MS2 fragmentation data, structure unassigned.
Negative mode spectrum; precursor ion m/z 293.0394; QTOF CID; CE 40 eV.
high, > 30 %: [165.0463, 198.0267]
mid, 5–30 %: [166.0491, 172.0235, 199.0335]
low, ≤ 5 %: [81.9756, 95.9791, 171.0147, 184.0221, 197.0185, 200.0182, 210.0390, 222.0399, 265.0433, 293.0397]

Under [M-H]-, neutral M equals 293.0394 + 1.0073 = 294.0467 Da.
Accurate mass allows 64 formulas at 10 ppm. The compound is C16H10N2O2S (+1.3 ppm, 13 rings plus double bonds).
Working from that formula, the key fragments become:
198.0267 C11H6N2S-, loss of C5H3O2
172.0235 C10H6NS-, loss of C6H3NO2
Assign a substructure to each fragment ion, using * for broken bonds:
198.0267 *Nc1sc(-c2ccccc2)cc1C#N
172.0235 *Nc1sc(-c2ccccc2)cc1*
Spectrum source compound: N#Cc1cc(-c2ccccc2)sc1NC(=O)c1ccoc1, C16H10N2O2S.
